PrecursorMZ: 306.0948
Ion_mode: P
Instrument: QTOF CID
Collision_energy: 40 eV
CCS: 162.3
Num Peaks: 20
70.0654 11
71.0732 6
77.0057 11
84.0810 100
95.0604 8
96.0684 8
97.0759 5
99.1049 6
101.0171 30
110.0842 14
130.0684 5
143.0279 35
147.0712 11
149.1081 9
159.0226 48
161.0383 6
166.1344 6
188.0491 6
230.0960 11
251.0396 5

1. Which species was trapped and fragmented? [M+H]+
2. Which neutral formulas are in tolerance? C10H19Cl2F2N3O (+0.7 ppm), C11H19N3O3S2 (+2.4 ppm), C8H15ClF3N5O2 (+2.9 ppm), C11H11F4N5O (-8.0 ppm); 46 CHNOPSFCl formulas within 10 ppm
3. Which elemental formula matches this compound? C11H19N3O3S2
4. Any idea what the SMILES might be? Cc1nc(S(=O)(=O)N2CCS(=O)C(C)(C)C2)cn1C
